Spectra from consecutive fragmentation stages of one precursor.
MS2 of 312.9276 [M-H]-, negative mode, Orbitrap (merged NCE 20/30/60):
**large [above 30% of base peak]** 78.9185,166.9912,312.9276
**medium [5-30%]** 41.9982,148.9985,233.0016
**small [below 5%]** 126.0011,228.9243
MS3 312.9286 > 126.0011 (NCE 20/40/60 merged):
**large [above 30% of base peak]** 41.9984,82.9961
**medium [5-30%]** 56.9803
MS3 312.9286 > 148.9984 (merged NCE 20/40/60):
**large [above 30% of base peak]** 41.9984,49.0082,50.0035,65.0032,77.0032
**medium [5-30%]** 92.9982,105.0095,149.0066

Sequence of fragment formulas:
C10H6BrN2O3S- -(C5H2BrNO2)-> C5H4NOS-
C10H6BrN2O3S- -(C4H5BrS)-> C6HN2O3-
Formula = C10H7BrN2O3S
Smiles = O=C(NNC(=O)c1cccs1)c1ccc(Br)o1
Name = 5-bromo-N'-(2-thienylcarbonyl)-2-furohydrazide
